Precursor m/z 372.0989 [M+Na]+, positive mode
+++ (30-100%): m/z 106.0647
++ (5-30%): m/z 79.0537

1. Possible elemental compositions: C16H19N3O4S (+0.1 ppm), C15H21ClFNO5 (+1.3 ppm), C11H22F2NO7P (-1.5 ppm); 45 CHNOPSFCl formulas within 5 ppm
2. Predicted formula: C16H19N3O4S
3. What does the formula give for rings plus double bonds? 9
4. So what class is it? Lactams / Beta lactams
5. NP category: Amino acids and Peptides > β-lactams
6. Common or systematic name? Ampicillin
7. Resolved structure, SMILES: CC1(C)SC2C(NC(=O)C(N)c3ccccc3)C(=O)N2C1C(=O)O
8. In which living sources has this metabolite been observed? Streptomyces niveus, Streptomyces koyangensis, among others
9. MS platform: Orbitrap ID-X
10. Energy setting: NCE 60%
